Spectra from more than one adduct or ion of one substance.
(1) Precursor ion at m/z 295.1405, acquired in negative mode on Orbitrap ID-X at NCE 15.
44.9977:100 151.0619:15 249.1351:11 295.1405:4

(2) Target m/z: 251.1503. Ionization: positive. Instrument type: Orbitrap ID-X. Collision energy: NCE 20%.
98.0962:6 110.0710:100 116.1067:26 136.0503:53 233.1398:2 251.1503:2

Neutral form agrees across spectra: 250.1423 from 295.1405 as [M+HCOO]-; 250.1430 from 251.1503 as [M+H]+.
- Chemical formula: C12H18N4O2
- Which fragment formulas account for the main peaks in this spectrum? from the [M+HCOO]- precursor, 249.1351 C12H17N4O2-; 151.0619 C6H7N4O-
- Structure, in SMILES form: O=C(NCCC1(O)CCC1)NCc1cccnn1
